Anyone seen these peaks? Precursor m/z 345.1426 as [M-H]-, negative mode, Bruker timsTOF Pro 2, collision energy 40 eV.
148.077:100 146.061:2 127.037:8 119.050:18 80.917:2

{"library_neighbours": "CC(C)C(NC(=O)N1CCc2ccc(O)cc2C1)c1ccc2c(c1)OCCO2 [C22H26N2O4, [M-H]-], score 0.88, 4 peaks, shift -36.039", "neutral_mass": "346.1493", "formula": "C19H20F2N2O2", "precursor_ion": "C19H19F2N2O2-", "fragments": "148.077 C9H10NO-, 127.037 C7H5F2-, 119.050 C8H7O-", "rdbe": "10", "name": "N-[1-(2,6-difluorophenyl)propan-2-yl]-7-hydroxy-1,2,3,4-tetrahydroisoquinoline-2-carboxamide", "smiles": "CC(Cc1c(F)cccc1F)NC(=O)N1CCc2ccc(O)cc2C1"}
